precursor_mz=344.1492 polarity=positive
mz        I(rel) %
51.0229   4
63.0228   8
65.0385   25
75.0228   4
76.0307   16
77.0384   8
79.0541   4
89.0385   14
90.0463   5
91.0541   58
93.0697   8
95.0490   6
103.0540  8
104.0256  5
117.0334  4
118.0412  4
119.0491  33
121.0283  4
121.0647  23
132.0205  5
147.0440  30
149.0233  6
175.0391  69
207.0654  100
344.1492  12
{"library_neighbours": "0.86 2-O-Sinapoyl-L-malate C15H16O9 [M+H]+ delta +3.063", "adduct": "[M+H]+", "neutral_mass": "343.1420", "candidate_formulas": "C19H21NO5 (-0.1 ppm), C11H23ClFN5O4 (-1.0 ppm), C12H27ClN3O4P (-2.5 ppm), C20H17N5O (-4.0 ppm), C9H23Cl2N9O (+4.8 ppm); 27 CHNOPSFCl formulas within 5 ppm", "formula": "C19H21NO5", "fragments": "207.0654 C11H11O4+; 175.0391 C10H7O3+; 91.0541 C7H7+", "diagnostic_ions": "147.0440 = coumaroyl acylium, 91.0541 = benzyl/tropylium, 77.0384 = phenyl", "class": "Cinnamic acids and derivatives", "name": "N-Trans-Sinapoyltyramine", "smiles": "COc1cc(C=CC(=O)NCCc2ccc(O)cc2)cc(OC)c1O", "reported_from": "Raphanus sativus, Lindera glauca", "instrument": "Orbitrap ID-X, MSn scans merged into one pseudo-MS2", "collision_energy": "merged NCE 20/30/40/60"}
